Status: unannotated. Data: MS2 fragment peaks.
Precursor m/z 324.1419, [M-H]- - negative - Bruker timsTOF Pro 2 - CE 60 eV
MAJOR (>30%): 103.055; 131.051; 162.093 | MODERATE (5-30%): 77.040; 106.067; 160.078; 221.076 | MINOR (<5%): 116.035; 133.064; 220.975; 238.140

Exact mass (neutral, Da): 325.1489. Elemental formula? C17H21F2NO3. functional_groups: carboxylic acid; amide; benzene ring. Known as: 4-{2-[(4,4-difluorocyclohexyl)(methyl)carbamoyl]ethyl}benzoic acid. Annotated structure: CN(C(=O)CCc1ccc(C(=O)O)cc1)C1CCC(F)(F)CC1.
